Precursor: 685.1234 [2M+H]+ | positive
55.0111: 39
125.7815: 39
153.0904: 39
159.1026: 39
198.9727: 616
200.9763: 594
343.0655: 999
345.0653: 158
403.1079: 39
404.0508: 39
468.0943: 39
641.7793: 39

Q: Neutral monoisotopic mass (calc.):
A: 342.0579
Q: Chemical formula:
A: C14H19BrN2O3
Q: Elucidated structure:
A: c1(CNC(=O)C2NCCOC2C)ccc(OC)c(Br)c1
Q: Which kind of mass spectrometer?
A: Bruker timsTOF Pro 2
Q: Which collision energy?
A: 40 eV
Q: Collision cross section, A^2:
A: 223.8
